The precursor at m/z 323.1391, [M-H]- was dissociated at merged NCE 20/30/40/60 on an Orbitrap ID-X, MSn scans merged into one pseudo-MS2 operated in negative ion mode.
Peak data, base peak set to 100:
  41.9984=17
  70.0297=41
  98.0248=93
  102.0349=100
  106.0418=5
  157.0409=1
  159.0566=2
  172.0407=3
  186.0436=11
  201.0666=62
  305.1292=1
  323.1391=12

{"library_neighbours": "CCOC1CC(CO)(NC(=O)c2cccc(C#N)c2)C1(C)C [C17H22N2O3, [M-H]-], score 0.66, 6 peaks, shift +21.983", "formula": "C19H20N2O3", "fragments": "201.0666 C11H9N2O2-, 186.0436 C10H6N2O2-, 172.0407 C10H6NO2-, 106.0418 C7H6O-, 102.0349 C7H4N-, 98.0248 C4H4NO2-, 70.0297 C3H4NO-, 41.9984 CNO-", "rdbe": "11", "smiles": "COc1ccc(CC(C)(O)CNC(=O)c2cccc(C#N)c2)cc1"}
